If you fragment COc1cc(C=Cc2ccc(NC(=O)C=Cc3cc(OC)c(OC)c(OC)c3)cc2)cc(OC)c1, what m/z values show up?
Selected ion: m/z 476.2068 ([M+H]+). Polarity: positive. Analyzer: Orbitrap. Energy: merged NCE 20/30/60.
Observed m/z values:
221.0810 999
190.0625 238
193.0860 143
178.0626 88
162.0675 85
191.0340 82
163.0388 79
206.0576 73
